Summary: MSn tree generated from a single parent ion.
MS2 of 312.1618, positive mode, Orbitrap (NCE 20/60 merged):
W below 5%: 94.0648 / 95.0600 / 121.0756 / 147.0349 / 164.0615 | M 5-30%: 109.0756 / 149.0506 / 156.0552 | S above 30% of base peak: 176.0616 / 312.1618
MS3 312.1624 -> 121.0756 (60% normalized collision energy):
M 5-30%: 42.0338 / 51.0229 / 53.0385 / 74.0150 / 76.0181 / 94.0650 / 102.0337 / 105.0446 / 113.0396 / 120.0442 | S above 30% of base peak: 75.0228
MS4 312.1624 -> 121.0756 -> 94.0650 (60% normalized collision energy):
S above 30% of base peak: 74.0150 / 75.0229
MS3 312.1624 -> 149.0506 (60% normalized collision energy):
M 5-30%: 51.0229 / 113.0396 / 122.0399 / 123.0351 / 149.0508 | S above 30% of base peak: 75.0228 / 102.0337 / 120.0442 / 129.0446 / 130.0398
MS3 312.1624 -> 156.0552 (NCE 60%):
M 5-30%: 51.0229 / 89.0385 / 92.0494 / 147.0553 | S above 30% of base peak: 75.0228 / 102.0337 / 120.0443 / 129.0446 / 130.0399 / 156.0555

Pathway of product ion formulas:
C17H19FN5+ -(C10H10FN3)-> C7H9N2+ -(CHN)-> C6H8N+
C17H19FN5+ -(C9H13N3)-> C8H6FN2+
C17H19FN5+ -(C8H13FN2)-> C9H6N3+
1. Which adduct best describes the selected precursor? [M+H]+
2. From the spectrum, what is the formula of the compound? C17H18FN5
3. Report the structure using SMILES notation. Cc1[nH]ncc1C1CCN(c2ncnc3c(F)cccc23)CC1
